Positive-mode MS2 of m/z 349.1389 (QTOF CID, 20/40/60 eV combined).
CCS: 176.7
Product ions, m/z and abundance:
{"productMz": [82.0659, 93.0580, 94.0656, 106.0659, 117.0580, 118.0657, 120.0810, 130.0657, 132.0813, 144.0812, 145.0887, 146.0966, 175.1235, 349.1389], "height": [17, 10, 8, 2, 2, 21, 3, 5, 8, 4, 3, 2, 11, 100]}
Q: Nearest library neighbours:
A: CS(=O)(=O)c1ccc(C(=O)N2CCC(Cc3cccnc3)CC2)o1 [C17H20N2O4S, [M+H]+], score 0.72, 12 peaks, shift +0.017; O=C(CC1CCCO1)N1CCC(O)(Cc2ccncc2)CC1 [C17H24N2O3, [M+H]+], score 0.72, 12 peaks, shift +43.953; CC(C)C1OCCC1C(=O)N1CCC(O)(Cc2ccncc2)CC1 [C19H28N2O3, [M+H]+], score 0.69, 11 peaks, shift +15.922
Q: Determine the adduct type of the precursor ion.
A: [M+H]+
Q: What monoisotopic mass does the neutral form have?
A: 348.1308
Q: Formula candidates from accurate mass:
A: C12H21ClN6O4 (+1.0 ppm), C18H18F6 (+1.0 ppm), C18H21FN2O2S (+2.4 ppm), C13H17ClN10 (-2.9 ppm), C12H24Cl2F2N4O (+6.0 ppm); 83 CHNOPSFCl formulas within 10 ppm
Q: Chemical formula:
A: C18H21FN2O2S
Q: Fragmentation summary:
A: 175.1235 C11H15N2+, 132.0813 C9H10N+, 118.0657 C8H8N+, 94.0656 C6H8N+, 82.0659 C5H8N+
Q: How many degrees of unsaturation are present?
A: 9
Q: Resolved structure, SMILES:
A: c1ccc(C)c(F)c1S(=O)(=O)N1CCC(Cc2cccnc2)CC1
